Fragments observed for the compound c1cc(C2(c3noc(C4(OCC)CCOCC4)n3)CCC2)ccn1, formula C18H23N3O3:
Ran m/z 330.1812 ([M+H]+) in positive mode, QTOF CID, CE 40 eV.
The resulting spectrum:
above 30% of base peak at m/z 131.061 [C8H7N2+], 302.151 [C16H20N3O3+].
5-30% at m/z 101.060 [C5H9O2+], 104.050 [C7H6N+], 129.092 [C7H13O2+], 130.066 [C9H8N+], 146.072 [C8H8N3+], 174.067 [C9H8N3O+], 226.098 [C13H12N3O+].
below 5% at m/z 71.049 [C4H7O+], 83.049 [C5H7O+], 123.056 [C6H7N2O+], 132.081 [C9H10N+], 159.093 [C10H11N2+], 256.109 [C14H14N3O2+], 330.182 [C18H24N3O3+].
